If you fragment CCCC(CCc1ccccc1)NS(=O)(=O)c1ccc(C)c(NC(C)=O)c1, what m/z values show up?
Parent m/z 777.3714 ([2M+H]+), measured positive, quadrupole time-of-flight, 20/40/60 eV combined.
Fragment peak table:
91.0553, 5; 105.0705, 2; 148.0765, 40; 161.1333, 2; 212.0384, 68; 229.0648, 100
